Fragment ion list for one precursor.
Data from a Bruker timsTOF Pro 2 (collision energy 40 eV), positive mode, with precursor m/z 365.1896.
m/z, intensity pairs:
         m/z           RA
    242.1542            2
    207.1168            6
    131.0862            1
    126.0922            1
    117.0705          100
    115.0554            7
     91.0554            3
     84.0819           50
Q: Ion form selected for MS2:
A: [M+H]+
Q: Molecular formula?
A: C19H28N2O3S
Q: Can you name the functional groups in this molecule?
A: amide; sulfonamide; benzene ring; piperidine
Q: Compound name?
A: N-{1-[2-(2,3-dihydro-1H-inden-1-yl)acetyl]piperidin-4-yl}-N-ethylmethanesulfonamide
Q: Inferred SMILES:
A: C(=O)(CC1CCc2ccccc21)N1CCC(N(CC)S(C)(=O)=O)CC1
